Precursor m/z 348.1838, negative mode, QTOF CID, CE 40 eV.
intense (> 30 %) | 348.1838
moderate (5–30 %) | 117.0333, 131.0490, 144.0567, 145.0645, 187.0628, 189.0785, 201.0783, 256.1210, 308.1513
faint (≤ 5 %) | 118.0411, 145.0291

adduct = [M-H]-
neutral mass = 349.1903
precursor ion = C20H22N5O-
fragments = 308.1513 C17H18N5O-; 256.1210 C13H14N5O-; 201.0783 C10H9N4O-; 189.0785 C9H9N4O-; 187.0628 C9H7N4O-; 145.0291 C7H3N3O-; 118.0411 C6H4N3-
neutral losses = C7H8 (toluene) to 256.1210
formula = C20H23N5O
rdbe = 12
smiles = CC1CN(Cc2ccccc2)CCCN1C(=O)c1cncc2nc[nH]c12
name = 4-benzyl-1-{1H-imidazo[4,5-c]pyridine-7-carbonyl}-2-methyl-1,4-diazepane
